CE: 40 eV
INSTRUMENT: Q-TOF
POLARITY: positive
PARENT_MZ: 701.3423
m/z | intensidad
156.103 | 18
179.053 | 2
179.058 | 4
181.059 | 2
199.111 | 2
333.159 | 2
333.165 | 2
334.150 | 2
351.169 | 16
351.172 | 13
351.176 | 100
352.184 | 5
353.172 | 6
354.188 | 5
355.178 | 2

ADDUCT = [2M+H]+
FORMULA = C18H26N2O3S
PRECURSOR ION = C36H53N4O6S2+
FRAGMENTS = 351.172 C18H27N2O3S+; 156.103 C8H14NO2+
SMILES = CC1CCc2c(C(=O)NCC3CCC(C(=O)N(C)C)O3)csc2C1
NAME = N,N-dimethyl-5-{[(6-methyl-4,5,6,7-tetrahydro-1-benzothiophen-3-yl)formamido]methyl}oxolane-2-carboxamide
